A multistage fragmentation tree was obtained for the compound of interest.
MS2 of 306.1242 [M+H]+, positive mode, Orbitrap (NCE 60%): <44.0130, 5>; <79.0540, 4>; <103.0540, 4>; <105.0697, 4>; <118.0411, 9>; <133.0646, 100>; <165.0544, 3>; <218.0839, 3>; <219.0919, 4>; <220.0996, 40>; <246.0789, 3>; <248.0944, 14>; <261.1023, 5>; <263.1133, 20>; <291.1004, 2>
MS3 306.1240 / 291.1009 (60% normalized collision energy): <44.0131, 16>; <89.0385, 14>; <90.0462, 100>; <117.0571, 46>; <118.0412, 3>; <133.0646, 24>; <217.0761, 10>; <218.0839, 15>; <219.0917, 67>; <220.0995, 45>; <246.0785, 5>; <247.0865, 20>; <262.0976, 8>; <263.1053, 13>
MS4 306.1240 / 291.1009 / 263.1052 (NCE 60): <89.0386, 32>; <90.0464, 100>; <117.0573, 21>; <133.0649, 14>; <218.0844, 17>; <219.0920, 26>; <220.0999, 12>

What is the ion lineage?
C18H16N3O2+, minus CH3 gives C17H13N3O2+, minus CO gives C16H13N3O+
Formula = C18H15N3O2
Smiles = n1ccc(-c2ccc(OC)cc2)nc1-c1ccc(C(N)=O)cc1
Name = 4-[4-(4-methoxyphenyl)-2-pyrimidinyl]benzamide
